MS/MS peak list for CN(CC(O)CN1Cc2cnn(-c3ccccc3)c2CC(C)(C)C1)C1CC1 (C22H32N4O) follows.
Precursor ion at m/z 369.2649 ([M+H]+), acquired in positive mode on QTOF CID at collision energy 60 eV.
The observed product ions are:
84.081 (100) C5H10N+
86.096 (18) C5H12N+
127.054 (15)
130.065 (22) C9H8N+
143.073 (19)
144.081 (72)
154.066 (29) C11H8N+
156.069 (48) C10H8N2+
171.092 (59) C11H11N2+
196.099 (15) C13H12N2+
211.123 (23) C14H15N2+
